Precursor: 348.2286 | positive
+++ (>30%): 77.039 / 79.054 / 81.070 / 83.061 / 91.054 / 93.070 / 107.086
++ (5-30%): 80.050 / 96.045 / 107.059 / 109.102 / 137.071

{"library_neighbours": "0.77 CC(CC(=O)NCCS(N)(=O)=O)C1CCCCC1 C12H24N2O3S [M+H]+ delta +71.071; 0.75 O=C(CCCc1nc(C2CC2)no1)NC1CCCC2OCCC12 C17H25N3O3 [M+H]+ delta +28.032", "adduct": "[M+H]+", "candidate_formulas": "C19H29N3O3 (+1.2 ppm), C9H27F2N9O3 (+2.4 ppm), C19H29F4N (-6.6 ppm), C16H33N3O3S (-8.5 ppm); 19 CHNOPSFCl formulas within 10 ppm", "formula": "C19H29N3O3", "fragments": "109.102 C8H13+, 107.086 C8H11+, 93.070 C7H9+, 91.054 C7H7+, 83.061 C4H7N2+, 81.070 C6H9+, 79.054 C6H7+, 77.039 C6H5+", "groups": "amide", "smiles": "c1(C2CC2)noc(CCCC(=O)NC2CCOC3(CCCCC3)C2)n1", "instrument": "Bruker timsTOF Pro 2", "collision_energy": "60 eV", "ccs": "192.7"}
